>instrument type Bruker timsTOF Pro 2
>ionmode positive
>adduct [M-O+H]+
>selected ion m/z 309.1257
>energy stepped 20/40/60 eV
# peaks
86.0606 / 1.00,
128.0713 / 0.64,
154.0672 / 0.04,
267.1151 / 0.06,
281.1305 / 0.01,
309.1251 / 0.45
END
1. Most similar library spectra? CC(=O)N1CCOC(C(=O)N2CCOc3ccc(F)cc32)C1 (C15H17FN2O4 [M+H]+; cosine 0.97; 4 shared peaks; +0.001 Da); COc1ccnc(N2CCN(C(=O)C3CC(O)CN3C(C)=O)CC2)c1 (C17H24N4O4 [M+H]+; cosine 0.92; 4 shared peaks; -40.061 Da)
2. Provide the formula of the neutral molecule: C15H20N2O4S
3. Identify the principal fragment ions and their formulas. 267.1151 C13H19N2O2S+; 86.0606 C4H8NO+
4. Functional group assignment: amide, sulfonamide, benzene ring, morpholine
5. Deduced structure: NC(=O)c1ccc(S(=O)(=O)N2CCOC3CCCCC32)cc1
6. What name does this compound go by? 4-(octahydro-2H-1,4-benzoxazine-4-sulfonyl)benzamide
